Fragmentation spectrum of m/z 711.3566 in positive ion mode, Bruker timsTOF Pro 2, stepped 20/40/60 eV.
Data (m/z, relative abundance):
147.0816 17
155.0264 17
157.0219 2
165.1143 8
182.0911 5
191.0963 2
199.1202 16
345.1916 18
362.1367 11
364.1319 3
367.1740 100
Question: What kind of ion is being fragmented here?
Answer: [2M+Na]+
Question: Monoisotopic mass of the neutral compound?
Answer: 344.1848
Question: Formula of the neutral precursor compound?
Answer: C18H24N4O3
Question: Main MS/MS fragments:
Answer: 367.1740 C18H24N4NaO3+, 199.1202 C11H16N2Na+, 165.1143 C8H13N4+, 147.0816 C10H11O+
Question: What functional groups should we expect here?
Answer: methoxy, urea, benzene ring
Question: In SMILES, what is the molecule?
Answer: N(C(=O)NCCc1nc(C(C)C)no1)C1CCc2c(OC)cccc21
Question: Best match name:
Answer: 3-(4-methoxy-2,3-dihydro-1H-inden-1-yl)-1-{2-[3-(propan-2-yl)-1,2,4-oxadiazol-5-yl]ethyl}urea
